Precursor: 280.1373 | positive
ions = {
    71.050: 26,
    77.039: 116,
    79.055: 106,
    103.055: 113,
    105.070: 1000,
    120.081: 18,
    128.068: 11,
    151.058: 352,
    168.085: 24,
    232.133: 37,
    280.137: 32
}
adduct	[M+H]+
neutral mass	279.1293
formula	C15H21NO2S
fragments	151.058 C9H11S+; 105.070 C8H9+; 77.039 C6H5+
smiles	CSCc1cccc(CNC(=O)CC2CCCO2)c1
instrument	Bruker timsTOF Pro 2
collision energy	20/40/60 eV combined
ccs	171.4
